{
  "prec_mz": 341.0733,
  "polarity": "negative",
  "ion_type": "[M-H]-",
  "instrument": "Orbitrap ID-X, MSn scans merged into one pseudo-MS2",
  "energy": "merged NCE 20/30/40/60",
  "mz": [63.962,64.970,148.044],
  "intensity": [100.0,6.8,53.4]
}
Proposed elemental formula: C15H19ClN2O3S. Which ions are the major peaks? 148.044 C5H10NO2S-; 64.970 HO2S-; 63.962 O2S-. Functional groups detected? sulfone; urea; benzene ring; aryl chloride. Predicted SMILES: O=C(NC1CCc2c(Cl)cccc21)N1CCCS(=O)(=O)CC1.
